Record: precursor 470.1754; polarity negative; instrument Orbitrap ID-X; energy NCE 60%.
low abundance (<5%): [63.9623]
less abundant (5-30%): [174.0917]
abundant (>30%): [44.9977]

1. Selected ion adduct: [M+HCOO]-
2. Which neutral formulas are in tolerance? C23H27N3O3S (-0.3 ppm), C12H30ClF2N7O3S (-3.6 ppm), C17H29ClF5NO3 (+3.7 ppm); 73 CHNOPSFCl formulas within 5 ppm
3. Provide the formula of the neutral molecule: C23H27N3O3S
4. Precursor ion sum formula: C24H28N3O5S-
5. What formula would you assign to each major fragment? 174.0917 C11H12NO-
6. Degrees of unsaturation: 12
7. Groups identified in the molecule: amide; nitrile; sulfonamide; benzene ring
8. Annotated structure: c1cc(CN(CC(C)C)S(=O)(=O)c2ccc3c(c2)N(C(C)=O)CCC3)ccc1C#N
9. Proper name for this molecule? 1-acetyl-N-[(4-cyanophenyl)methyl]-N-(2-methylpropyl)-1,2,3,4-tetrahydroquinoline-7-sulfonamide
